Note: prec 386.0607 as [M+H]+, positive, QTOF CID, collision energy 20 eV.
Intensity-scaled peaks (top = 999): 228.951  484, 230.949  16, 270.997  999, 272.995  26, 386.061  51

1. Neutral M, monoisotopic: 385.0525
2. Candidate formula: C16H20BrNO5
3. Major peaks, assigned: 270.997 C11H12BrO3+, 228.951 C8H6BrO3+
4. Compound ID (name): (2R)-1-(3-bromo-5-methoxy-4-propoxybenzoyl)pyrrolidine-2-carboxylic acid
5. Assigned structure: CCCOc1c(Br)cc(C(=O)N2CCCC2C(=O)O)cc1OC
